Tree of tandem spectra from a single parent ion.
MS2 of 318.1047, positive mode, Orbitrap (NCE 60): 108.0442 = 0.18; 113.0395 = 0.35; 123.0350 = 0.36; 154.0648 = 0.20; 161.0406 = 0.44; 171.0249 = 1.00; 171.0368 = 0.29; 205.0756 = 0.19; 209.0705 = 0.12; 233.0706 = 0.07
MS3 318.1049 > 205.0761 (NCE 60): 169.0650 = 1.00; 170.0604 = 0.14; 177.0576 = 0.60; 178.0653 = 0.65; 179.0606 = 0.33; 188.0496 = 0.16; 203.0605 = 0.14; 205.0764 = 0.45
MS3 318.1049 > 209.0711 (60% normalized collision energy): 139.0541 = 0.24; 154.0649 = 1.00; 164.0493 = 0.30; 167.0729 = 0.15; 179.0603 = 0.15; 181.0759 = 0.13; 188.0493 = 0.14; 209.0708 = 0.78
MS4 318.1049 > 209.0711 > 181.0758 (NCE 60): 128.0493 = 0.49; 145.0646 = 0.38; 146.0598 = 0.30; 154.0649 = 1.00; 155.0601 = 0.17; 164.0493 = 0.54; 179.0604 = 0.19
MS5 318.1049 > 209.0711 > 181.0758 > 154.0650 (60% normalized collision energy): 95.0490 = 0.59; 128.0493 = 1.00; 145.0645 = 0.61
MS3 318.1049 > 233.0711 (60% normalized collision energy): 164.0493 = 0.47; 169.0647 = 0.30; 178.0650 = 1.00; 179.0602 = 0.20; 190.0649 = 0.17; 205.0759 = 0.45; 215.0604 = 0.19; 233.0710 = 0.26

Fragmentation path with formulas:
C16H14F2N3O2+ -(CH5F2NO)-> C15H9N2O+
Note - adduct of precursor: [M+H]+
Give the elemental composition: C16H13F2N3O2
Give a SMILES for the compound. Cc1[nH]nc2cc(NC(=O)c3cccc(OC(F)F)c3)ccc12
